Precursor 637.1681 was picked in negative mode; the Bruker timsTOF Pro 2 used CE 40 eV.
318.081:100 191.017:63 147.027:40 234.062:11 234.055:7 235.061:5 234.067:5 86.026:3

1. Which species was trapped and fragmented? [2M-H]-
2. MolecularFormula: C16H17NO4S
3. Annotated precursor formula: C32H33N2O8S2-
4. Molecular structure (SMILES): Cc1c(C(=O)N2CCOC(CC(=O)O)C2)sc2ccccc12
